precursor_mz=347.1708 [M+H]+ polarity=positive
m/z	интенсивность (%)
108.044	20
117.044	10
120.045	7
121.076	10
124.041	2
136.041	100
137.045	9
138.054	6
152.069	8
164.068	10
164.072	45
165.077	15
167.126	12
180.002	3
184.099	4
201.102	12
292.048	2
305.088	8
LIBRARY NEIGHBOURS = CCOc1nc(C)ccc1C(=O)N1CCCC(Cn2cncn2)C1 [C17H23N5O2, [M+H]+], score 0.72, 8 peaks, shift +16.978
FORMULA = C17H22N4O4
SMILES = CCOc1nc(C)ccc1C(=O)NCC1CCCC12NC(=O)NC2=O
NAME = N-({2,4-dioxo-1,3-diazaspiro[4.4]nonan-6-yl}methyl)-2-ethoxy-6-methylpyridine-3-carboxamide
INSTRUMENT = Bruker timsTOF Pro 2
COLLISION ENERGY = 40 eV
CCS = 242.8
